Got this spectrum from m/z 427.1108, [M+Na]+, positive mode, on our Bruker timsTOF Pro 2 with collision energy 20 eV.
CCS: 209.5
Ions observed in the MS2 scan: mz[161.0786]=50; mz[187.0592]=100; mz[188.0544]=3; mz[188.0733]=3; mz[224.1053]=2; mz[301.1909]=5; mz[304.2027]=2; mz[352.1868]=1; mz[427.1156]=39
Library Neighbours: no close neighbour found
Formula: C18H18F2N6OS
Precursor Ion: C18H18F2N6NaOS+
Fragments: 188.0544 C6H7N5NaO+, 187.0592 C7H8N4NaO+
Rdbe: 12
Groups: urea, benzene ring, thiazole, aryl fluoride
Smiles: Cc1nc(NC(=O)NCc2nnc3n2CCC3)sc1Cc1ccc(F)cc1F
